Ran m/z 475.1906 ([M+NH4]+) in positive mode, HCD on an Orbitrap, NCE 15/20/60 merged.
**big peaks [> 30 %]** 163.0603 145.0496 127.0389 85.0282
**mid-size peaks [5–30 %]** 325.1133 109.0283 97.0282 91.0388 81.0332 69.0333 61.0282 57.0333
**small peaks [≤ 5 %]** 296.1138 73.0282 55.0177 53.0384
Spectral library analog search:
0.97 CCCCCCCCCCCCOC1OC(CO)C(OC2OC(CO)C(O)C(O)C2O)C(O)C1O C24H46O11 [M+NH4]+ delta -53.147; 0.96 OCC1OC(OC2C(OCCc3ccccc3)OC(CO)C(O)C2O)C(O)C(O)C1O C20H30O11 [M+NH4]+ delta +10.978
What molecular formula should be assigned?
C20H27NO11
Which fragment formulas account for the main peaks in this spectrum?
163.0603 C6H11O5+; 145.0496 C6H9O4+; 85.0282 C4H5O2+
Mass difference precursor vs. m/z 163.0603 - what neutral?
C14H20N2O6
What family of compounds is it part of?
Organooxygen compounds / Carbohydrates and carbohydrate conjugates
Which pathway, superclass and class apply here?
Amino acids and Peptides; Amino acid glycosides; Cyanogenic glycosides
Title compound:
amygdalin
Structure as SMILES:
N#CC(OC1OC(COC2OC(CO)C(O)C(O)C2O)C(O)C(O)C1O)c1ccccc1
In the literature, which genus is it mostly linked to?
Prunus
